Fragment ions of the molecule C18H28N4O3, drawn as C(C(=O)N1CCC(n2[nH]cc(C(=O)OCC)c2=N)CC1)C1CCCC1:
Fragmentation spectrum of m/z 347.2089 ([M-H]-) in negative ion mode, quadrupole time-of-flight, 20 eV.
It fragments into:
Ion m/z	RA [%]
108.0207	9
126.0916	3
154.0623	100
220.1103	4
237.1350	6
347.2092	54
CCS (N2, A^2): 198.3
